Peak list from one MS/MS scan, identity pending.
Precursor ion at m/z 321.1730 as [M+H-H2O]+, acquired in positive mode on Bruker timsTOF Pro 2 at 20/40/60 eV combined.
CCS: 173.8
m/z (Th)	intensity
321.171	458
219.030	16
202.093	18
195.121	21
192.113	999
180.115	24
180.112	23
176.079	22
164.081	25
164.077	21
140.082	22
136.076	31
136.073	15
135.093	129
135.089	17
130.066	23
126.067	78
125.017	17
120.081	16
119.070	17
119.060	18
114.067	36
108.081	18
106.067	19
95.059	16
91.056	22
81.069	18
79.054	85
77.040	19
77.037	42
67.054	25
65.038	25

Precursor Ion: C16H22FN4O2+
Fragments: 192.113 C10H14N3O+; 79.054 C6H7+; 77.037 C6H5+
Formula: C16H23FN4O3
Smiles: Cn1nc(C2CC(O)C(CNC(=O)C(F)=C3CCC3)C2)n(C)c1=O
